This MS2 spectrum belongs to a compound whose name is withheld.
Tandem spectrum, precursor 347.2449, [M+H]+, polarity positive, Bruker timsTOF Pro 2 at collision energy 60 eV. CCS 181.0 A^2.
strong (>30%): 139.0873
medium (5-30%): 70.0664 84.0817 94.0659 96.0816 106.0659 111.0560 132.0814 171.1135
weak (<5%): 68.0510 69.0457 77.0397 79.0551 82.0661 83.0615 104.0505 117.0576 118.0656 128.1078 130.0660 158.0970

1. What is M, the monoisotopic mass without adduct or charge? 346.2369
2. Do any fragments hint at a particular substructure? 84.0817 = tetrahydropyridinium (piperidine type); 70.0664 = pyrrolinium (proline/pyrrolidine immonium)
3. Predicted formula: C19H30N4O2
4. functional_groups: methoxy, tertiary amine, aniline nitrogen, urea, benzene ring, piperidine, pyrrolidine
5. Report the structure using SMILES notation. COCCN1CCC(NC(=O)N2CCCC(Nc3ccccc3)C2)C1
6. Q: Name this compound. N-[1-(2-methoxyethyl)pyrrolidin-3-yl]-3-(phenylamino)piperidine-1-carboxamide
